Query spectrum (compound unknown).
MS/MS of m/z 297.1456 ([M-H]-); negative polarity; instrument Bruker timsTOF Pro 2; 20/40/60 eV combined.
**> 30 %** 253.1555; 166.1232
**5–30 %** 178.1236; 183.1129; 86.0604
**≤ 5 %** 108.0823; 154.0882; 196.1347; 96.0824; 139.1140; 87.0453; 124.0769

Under [M-H]-, neutral M equals 297.1456 + 1.0073 = 298.1529 Da.
Formula: C14H22N2O5, 0.0 ppm, RDBE 5 (one of 27 candidates at 10 ppm).
Assign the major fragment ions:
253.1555 C13H21N2O3-, loss of carbon dioxide (CO2)
183.1129 C9H15N2O2-, loss of C5H6O3
178.1236 C11H16NO-, loss of C3H5NO4
166.1232 C10H16NO-, loss of C4H5NO4
108.0823 C7H10N-, loss of C7H11NO5
86.0604 C4H8NO-, loss of C10H13NO4
Verdict: 3-[(3aR,7aR)-7a-(methylcarbamoyl)-octahydropyrano[3,4-c]pyrrol-2-yl]-2,2-dimethyl-3-oxopropanoic acid, formula C14H22N2O5, SMILES CNC(=O)C12CCOCC1CN(C(=O)C(C)(C)C(=O)O)C2.
Exact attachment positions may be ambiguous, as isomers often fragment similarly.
